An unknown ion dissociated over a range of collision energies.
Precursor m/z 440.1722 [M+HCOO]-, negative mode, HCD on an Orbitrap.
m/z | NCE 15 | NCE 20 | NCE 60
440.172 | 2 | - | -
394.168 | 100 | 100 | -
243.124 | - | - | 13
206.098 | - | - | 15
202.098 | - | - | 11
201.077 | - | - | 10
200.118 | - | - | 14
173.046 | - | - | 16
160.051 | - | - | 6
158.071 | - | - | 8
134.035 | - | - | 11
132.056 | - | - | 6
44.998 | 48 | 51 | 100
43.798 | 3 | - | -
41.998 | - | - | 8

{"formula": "C21H22FN5O2", "smiles": "Cc1noc(-c2ccc(N3CCCC(C(=O)NCc4ccc(F)cc4)C3)nc2)n1"}
